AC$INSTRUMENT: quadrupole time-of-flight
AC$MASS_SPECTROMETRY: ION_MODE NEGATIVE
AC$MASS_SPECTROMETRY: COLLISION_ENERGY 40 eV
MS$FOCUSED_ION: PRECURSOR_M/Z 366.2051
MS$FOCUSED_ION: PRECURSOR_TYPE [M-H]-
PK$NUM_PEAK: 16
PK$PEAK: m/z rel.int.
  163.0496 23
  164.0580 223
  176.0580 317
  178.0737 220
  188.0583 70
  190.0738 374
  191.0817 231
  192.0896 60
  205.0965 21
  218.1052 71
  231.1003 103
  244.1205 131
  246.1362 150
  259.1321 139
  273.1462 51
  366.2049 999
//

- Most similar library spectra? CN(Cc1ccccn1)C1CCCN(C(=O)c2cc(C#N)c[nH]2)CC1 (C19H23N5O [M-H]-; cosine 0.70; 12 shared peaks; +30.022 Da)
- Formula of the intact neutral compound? C19H25N7O
- Write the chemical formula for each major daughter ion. 191.0817 C8H9N5O-; 190.0738 C8H8N5O-; 176.0580 C7H6N5O-
- Loss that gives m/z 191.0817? C11H15N2
- What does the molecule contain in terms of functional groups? tertiary amine, pyridine, pyrazole, pyrimidine
- Resolved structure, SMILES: CN(Cc1ccccn1)C1CCCN(c2nc3c(cnn3C)c(=O)[nH]2)CC1
